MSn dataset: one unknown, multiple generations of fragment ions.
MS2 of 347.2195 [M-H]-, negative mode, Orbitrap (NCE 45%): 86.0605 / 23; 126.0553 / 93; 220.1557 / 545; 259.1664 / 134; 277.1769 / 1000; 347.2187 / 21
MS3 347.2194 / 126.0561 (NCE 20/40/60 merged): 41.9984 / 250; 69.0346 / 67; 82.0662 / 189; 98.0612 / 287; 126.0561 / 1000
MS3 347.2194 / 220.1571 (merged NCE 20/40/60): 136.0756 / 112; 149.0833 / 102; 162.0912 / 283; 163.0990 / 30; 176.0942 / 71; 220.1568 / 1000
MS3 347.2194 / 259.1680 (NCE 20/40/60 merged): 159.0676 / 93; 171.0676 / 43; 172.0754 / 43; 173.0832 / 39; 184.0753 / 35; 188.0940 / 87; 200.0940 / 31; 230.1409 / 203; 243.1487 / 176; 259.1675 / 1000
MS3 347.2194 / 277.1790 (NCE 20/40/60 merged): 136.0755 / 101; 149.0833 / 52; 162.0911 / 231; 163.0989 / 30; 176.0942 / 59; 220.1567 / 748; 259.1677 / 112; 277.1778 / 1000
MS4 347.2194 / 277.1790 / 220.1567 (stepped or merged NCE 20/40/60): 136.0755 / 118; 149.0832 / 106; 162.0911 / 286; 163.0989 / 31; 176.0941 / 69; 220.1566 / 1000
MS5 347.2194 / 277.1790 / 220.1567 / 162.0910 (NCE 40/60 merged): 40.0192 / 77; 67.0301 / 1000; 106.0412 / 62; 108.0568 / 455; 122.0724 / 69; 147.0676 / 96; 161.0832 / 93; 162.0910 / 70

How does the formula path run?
C17H27N6O2-, minus C11H19N5 gives C6H8NO2-
C17H27N6O2-, minus C6H9NO2 gives C11H18N5-
C17H27N6O2-, minus C4H8O2 gives C13H19N6-
C17H27N6O2-, minus C4H6O gives C13H21N6O-, minus C2H3NO gives C11H18N5-, minus C3H8N gives C8H10N4-
1. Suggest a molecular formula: C17H28N6O2
2. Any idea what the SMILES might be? CCCC(=O)NCC(=O)Nc1c(C)nc(N2CCN(C)CC2)nc1C
